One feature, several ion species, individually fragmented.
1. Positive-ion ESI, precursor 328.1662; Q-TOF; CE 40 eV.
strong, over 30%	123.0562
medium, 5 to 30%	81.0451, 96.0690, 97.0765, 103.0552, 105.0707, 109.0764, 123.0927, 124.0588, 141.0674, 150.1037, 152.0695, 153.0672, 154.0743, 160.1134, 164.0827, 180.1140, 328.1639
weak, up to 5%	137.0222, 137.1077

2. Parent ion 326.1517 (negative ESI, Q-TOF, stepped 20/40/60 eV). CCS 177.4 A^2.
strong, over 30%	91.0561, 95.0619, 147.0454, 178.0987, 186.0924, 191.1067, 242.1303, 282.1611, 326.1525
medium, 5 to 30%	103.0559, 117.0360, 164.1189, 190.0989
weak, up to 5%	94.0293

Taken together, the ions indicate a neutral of 327.1589 from 328.1662 as [M+H]+, 327.1590 from 326.1517 as [M-H]-.
Formula: C18H21N3O3
Fragments: from the [M-H]- precursor, 282.1611 C17H20N3O-, 242.1303 C14H16N3O-, 178.0987 C9H12N3O-, 95.0619 C5H7N2-, 91.0561 C7H7-
Smiles: C1CC1N(C(=O)c1cc(C)nn1C)C(Cc1ccccc1)C(=O)O
